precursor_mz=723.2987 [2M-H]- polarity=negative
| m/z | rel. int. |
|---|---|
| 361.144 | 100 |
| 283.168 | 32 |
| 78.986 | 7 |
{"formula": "C15H26N2O6S", "smiles": "CS(=O)(=O)N(CC(=O)O)CC1CN(C(=O)C2CCCCC2)CCO1", "instrument": "Bruker timsTOF Pro 2", "collision_energy": "20/40/60 eV combined", "ccs": "257.9"}
